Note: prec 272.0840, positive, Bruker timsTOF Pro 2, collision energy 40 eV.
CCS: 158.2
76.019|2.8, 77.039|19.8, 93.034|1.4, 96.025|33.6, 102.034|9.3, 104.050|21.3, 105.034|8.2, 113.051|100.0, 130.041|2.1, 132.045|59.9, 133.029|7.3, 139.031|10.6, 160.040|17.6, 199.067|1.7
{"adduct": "[M+H]+", "candidate_formulas": "C8H18ClN3O3S (+3.6 ppm), C14H10FN3O2 (+3.8 ppm), C8H12F3N3O4 (-4.7 ppm); 26 CHNOPSFCl formulas within 10 ppm", "formula": "C14H10FN3O2", "precursor_ion": "C14H11FN3O2+", "fragments": "160.040 C9H6NO2+, 139.031 C6H4FN2O+, 113.051 C5H6FN2+, 104.050 C7H6N+, 102.034 C7H4N+, 96.025 C5H3FN+, 77.039 C6H5+", "diagnostic_ions": "77.039 = phenyl", "smiles": "O=C(Cc1noc2ccccc12)Nc1ccc(F)cn1", "name": "2-(1,2-benzoxazol-3-yl)-N-(5-fluoropyridin-2-yl)acetamide"}
